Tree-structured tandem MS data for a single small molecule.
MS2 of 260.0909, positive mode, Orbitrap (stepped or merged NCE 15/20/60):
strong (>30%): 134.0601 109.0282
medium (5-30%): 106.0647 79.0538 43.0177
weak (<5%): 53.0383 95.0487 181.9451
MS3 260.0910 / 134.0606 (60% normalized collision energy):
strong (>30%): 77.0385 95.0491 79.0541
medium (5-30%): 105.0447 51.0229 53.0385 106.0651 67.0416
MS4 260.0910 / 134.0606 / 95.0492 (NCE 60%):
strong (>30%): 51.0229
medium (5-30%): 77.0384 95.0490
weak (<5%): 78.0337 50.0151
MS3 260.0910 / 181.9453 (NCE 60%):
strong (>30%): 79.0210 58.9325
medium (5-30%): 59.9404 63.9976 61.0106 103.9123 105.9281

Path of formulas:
C14H14NO4+, minus C6H6O3 gives C8H8NO+, minus C2HN gives C6H7O+
1. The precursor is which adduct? [M+H]+
2. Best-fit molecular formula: C14H13NO4
3. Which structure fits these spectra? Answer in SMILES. Cc1cccc(C(=O)O)c1NC(=O)c1ccoc1C
